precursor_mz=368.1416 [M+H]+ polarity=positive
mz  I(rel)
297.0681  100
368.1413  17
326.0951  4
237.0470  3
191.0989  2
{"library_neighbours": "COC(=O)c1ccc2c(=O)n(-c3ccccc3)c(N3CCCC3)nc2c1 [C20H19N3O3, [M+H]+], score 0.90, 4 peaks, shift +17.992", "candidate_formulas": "C14H24Cl2FN5O (+0.4 ppm), C20H18FN3O3 (+3.0 ppm), C18H20F3N3S (+3.6 ppm), C9H20F3N5O7 (+7.7 ppm); 90 CHNOPSFCl formulas within 10 ppm", "formula": "C20H18FN3O3", "fragments": "326.0951 C17H13FN3O3+; 297.0681 C16H10FN2O3+", "smiles": "COC(=O)c1ccc2c(=O)n(-c3ccc(F)cc3)c(N3CCCC3)nc2c1", "instrument": "Bruker timsTOF Pro 2", "collision_energy": "40 eV", "ccs": "189.3"}
